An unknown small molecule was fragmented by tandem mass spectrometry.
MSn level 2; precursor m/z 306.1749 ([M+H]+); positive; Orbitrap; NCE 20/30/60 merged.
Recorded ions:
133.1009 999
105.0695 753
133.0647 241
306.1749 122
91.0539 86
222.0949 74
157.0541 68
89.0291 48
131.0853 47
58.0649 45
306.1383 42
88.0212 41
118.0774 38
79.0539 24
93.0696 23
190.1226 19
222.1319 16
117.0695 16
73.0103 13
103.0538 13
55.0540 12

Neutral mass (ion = [M+H]+): 306.1749 - 1.0073 = 305.1676 Da.
A 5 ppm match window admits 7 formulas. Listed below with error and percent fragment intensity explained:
C15H23N5S +0.7 ppm, 87%
C13H25FN3O2P +2.6 ppm, 80%
C12H24FN5OS -3.1 ppm, 84%
Best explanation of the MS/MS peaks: C15H23N5S (+0.7 ppm, RDBE 7).
How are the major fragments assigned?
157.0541 C5H9N4S+, loss of C10H15N
133.1009 C10H13+, loss of C5H11N5S
131.0853 C10H11+, loss of C5H13N5S
105.0695 C8H9+, loss of C7H15N5S
91.0539 C7H7+, loss of C8H17N5S; benzyl/tropylium
89.0291 C3H7NS+, loss of C12H17N4
58.0649 C3H8N+, loss of C12H16N4S
Proposed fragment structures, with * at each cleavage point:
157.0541 *CCCSc1nnnn1C
133.1009 *Cc1ccc(C(C)C)cc1
131.0853 *Cc1ccc(C(C)C)cc1
91.0539 *Cc1ccc(*)cc1
The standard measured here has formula C15H23N5S and structure CC(C)c1ccc(CNCCCSc2nnnn2C)cc1.
